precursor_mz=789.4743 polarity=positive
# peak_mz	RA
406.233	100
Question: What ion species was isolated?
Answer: [2M+Na]+
Question: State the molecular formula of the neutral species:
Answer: C20H29N7O
Question: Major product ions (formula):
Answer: 406.233 C20H29N7NaO+
Question: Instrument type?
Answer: Bruker timsTOF Pro 2
Question: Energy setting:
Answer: stepped 20/40/60 eV
Question: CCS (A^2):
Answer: 275.2
